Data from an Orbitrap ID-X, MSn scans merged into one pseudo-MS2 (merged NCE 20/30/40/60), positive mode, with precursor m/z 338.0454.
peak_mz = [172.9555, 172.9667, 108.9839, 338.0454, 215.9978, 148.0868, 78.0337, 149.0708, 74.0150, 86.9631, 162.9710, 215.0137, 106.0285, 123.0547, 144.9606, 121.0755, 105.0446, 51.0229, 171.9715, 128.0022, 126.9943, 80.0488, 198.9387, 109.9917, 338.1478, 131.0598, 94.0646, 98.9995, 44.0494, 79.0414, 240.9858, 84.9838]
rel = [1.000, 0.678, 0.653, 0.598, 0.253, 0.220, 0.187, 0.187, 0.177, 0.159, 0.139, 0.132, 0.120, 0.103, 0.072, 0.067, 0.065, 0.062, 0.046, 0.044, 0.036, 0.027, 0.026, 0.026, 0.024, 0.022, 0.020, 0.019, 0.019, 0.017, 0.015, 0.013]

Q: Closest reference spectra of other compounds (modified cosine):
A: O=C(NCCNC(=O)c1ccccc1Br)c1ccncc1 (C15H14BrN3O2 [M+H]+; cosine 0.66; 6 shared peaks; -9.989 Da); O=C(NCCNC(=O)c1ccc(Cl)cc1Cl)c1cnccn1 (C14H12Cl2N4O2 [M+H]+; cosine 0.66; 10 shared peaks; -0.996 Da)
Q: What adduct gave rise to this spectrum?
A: [M+H]+
Q: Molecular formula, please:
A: C15H13Cl2N3O2
Q: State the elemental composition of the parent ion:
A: C15H14Cl2N3O2+
Q: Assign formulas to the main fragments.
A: 215.9978 C9H8Cl2NO+, 172.9555 C7H3Cl2O+, 108.9839 C6H2Cl+
Q: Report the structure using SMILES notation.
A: O=C(NCCNC(=O)c1ccc(Cl)c(Cl)c1)c1ccncc1
